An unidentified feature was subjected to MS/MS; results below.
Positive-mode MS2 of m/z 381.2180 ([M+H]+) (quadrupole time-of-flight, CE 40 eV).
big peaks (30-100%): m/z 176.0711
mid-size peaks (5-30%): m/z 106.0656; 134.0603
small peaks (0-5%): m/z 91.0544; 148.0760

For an [M+H]+ ion, the uncharged species has mass 381.2180 - 1.0073 = 380.2107 Da.
Exam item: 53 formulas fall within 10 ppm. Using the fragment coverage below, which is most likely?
C16H28N8OS +0.1 ppm, 100%
C20H29FN2O4 -1.1 ppm, 100%
C23H28N2O3 +1.9 ppm, 100%
C18H29ClN6O +4.2 ppm, 100%
C17H29N6O2P +4.6 ppm, 100%
Equal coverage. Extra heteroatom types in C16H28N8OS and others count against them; C23H28N2O3 stands (+1.9 ppm, RDBE 11).
Peak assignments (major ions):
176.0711 C10H10NO2+, loss of C13H19NO
148.0760 C9H10NO+, loss of C14H19NO2
134.0603 C8H8NO+, loss of C15H21NO2
106.0656 C7H8N+, loss of C16H21NO3
Q: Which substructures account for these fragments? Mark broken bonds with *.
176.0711 *C(=O)c1ccc(CNC(C)=O)cc1
148.0760 *c1ccc(CNC(C)=O)cc1
106.0656 *NCc1ccc(*)cc1
So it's C1CCN(C(=O)c2ccc(CNC(C)=O)cc2)CC1(CO)Cc1ccccc1, which fits C23H28N2O3.
